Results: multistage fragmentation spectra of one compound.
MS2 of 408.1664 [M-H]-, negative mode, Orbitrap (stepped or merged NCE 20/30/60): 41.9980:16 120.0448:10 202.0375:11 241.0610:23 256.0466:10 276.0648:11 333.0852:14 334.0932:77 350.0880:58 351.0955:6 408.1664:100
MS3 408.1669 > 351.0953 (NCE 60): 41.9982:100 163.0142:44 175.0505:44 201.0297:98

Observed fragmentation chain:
C21H22N5O4- -(C4H9)-> C17H13N5O4-
Question: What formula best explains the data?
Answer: C21H23N5O4
Question: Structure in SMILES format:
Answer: CCOc1cc(Nc2nc(=O)[nH]nc2C)c(OCC)cc1NC(=O)c1ccccc1
